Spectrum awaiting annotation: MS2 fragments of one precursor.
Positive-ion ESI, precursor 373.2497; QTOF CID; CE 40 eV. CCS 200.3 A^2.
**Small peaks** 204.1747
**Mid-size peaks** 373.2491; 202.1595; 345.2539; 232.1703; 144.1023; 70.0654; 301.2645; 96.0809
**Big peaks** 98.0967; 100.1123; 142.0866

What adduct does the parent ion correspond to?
[M+H]+
From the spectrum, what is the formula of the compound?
C22H32N2O3
Elucidated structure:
O=C1C(N2CCC(CCc3ccc(C)cc3)CC2)CCCCN1CC(=O)O
Name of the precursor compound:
2-(3-{4-[2-(4-methylphenyl)ethyl]piperidin-1-yl}-2-oxoazepan-1-yl)acetic acid
